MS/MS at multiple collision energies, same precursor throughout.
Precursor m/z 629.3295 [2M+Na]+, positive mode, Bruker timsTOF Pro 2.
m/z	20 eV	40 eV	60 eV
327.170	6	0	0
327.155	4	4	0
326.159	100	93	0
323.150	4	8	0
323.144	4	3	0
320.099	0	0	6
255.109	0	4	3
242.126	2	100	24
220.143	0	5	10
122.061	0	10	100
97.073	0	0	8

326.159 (C15H21N5NaO2+) rules the low-energy spectrum, and 122.061 (C7H8NO+) rules the high-energy one.
- Write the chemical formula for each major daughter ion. 326.159 C15H21N5NaO2+; 242.126 C12H17N3NaO+; 122.061 C7H8NO+
- Formula: C15H21N5O2
- Structure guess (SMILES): Cc1noc(C2CN(C(=O)c3ccc(C)n3C)CCN2C)n1
